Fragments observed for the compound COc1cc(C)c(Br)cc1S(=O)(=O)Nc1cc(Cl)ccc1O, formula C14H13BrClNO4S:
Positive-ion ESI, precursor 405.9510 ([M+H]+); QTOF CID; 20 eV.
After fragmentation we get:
High | 142.006,143.014,262.938
Mid | 92.062,120.056,198.975,263.937
CCS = 182.6
